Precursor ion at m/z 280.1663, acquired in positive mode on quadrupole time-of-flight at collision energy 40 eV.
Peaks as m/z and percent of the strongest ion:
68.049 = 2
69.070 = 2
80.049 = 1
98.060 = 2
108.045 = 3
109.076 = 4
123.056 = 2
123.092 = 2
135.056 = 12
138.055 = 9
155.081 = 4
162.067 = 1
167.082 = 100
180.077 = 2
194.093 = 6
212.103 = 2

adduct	[M+H]+
formula	C14H21N3O3
smiles	Cc1c(C(=O)OC)c(C)nn1CC(=O)NC1CCCC1
